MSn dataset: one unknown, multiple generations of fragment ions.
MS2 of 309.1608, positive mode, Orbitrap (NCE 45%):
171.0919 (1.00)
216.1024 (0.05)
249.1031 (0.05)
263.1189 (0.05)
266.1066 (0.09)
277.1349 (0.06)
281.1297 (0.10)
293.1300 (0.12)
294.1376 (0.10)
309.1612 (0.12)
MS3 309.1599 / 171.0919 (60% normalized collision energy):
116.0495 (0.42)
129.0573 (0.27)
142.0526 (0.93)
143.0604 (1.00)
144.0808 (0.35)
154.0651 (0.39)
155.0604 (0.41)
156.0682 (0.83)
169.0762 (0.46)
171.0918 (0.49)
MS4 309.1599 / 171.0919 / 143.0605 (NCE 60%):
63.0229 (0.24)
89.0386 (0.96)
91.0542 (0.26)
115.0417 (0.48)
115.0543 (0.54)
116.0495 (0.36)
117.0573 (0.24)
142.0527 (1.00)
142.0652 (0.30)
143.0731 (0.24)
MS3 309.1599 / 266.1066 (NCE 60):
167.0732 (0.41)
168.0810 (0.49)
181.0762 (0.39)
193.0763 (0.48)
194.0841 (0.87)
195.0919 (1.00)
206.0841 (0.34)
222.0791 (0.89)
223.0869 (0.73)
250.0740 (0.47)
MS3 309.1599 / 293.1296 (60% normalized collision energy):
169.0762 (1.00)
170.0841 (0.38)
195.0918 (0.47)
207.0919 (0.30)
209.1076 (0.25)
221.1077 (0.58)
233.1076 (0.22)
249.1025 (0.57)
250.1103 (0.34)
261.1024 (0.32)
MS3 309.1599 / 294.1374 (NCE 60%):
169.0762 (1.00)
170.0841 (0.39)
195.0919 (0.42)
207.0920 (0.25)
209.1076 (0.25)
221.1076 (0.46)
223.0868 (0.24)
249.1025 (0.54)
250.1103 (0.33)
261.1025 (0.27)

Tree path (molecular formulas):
C19H21N2O2+, minus C8H10O2 gives C11H11N2+, minus C2H4 gives C9H7N2+
C19H21N2O2+, minus C3H7 gives C16H14N2O2+
C19H21N2O2+, minus CH4 gives C18H17N2O2+
C19H21N2O2+, minus CH3 gives C18H18N2O2+
adduct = [M+H]+
formula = C19H20N2O2
smiles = COc1ccc(C=C2CCCN=C2c2cccnc2)c(OC)c1
name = Gts-21
